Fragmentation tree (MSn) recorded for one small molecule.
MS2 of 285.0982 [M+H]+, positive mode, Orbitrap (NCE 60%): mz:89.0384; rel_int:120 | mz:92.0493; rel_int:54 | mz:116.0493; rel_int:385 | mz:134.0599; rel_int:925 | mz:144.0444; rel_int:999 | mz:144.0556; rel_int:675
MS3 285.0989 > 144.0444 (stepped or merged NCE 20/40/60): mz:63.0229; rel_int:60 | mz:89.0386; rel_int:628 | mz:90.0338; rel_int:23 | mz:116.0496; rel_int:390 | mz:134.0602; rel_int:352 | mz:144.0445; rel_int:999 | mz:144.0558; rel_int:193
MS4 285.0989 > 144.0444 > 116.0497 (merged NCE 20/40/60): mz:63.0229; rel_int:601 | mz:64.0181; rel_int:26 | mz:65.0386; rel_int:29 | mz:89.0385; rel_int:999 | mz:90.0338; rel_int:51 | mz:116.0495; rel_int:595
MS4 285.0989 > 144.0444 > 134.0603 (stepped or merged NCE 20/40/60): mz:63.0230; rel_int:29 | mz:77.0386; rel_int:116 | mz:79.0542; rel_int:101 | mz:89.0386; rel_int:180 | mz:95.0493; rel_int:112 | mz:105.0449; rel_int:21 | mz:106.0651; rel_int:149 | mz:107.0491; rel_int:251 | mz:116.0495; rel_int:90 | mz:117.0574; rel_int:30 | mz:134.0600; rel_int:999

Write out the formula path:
C14H13N4O3+ -(C5H7N3O2)-> C9H6NO+ -(CO)-> C8H6N+
Formula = C14H12N4O3
Smiles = COC(=O)c1[nH]ncc1NC(=O)c1ccc2cc[nH]c2c1
